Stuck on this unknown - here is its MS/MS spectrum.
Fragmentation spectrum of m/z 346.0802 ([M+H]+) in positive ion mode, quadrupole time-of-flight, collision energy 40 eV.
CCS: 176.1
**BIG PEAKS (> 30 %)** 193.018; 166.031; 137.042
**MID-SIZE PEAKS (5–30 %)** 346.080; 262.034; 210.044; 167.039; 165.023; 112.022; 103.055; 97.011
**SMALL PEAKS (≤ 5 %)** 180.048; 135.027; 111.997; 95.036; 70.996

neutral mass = 345.0718
precursor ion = C15H16N5OS2+
fragments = 193.018 C7H5N4OS+, 167.039 C6H7N4S+, 166.031 C8H8NOS+, 165.023 C6H5N4S+, 137.042 C8H9S+
formula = C15H15N5OS2
rdbe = 11
groups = amide; pyrrolidine; thiophene; thiazole
smiles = Cc1nc(-c2nnc[nH]2)sc1C(=O)N1CCCC1c1cccs1
